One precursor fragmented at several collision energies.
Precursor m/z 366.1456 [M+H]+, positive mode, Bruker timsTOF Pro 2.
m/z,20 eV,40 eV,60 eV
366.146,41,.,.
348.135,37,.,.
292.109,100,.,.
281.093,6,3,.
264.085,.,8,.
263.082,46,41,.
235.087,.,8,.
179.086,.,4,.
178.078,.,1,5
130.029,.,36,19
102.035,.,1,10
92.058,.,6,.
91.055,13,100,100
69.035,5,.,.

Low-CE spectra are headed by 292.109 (C17H14N3O2+); high-CE spectra are headed by 91.055 (C7H7+).
{"fragments": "348.135 C20H18N3O3+; 292.109 C17H14N3O2+; 263.082 C16H11N2O2+; 130.029 C8H4NO+; 91.055 C7H7+", "formula": "C20H19N3O4", "smiles": "CC(CNC(=O)c1nn(Cc2ccccc2)c(=O)c2ccccc12)C(=O)O"}
